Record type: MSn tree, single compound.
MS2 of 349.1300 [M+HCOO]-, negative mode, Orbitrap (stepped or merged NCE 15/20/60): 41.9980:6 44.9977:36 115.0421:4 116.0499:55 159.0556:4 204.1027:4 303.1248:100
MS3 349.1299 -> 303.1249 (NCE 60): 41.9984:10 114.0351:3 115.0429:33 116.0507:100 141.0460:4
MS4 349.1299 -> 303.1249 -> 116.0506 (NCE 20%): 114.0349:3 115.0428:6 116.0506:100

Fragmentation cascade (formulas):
C19H17N4O3- -(CH2O2)-> C18H15N4O- -(C10H9N3O)-> C8H6N-
1. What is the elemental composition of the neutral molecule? C18H16N4O
2. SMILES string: Cn1cnc2cc(CNC(=O)c3ccc4cc[nH]c4c3)ccc21
3. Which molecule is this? N-[(1-METHYL-1H-1,3-BENZODIAZOL-5-YL)METHYL]-1H-INDOLE-6-CARBOXAMIDE
